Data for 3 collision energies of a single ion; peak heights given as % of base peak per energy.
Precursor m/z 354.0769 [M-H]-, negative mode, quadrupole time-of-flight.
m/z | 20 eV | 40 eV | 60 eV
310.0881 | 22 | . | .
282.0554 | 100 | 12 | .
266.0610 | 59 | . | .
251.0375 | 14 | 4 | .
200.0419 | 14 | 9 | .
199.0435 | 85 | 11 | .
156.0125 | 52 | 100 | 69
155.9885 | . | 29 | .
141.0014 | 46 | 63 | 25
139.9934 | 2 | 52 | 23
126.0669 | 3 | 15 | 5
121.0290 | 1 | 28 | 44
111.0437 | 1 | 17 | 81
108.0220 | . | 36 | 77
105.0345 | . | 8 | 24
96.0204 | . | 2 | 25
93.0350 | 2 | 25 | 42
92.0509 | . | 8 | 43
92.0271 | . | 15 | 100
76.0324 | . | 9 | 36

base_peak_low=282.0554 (C11H12N3O4S-); base_peak_high=92.0271 (C4H2N3-)
Fragments	310.0881 C13H16N3O4S-; 282.0554 C11H12N3O4S-; 266.0610 C11H12N3O3S-; 156.0125 C6H6NO2S-; 155.9885 C4H2N3O2S-; 141.0014 C6H5O2S-; 139.9934 C4H2N3OS-; 126.0669 C5H8N3O-
Formula	C14H17N3O6S
Smiles	CCOc1ccc(S(=O)(=O)Nc2cc(OC)n(C)n2)cc1C(=O)O
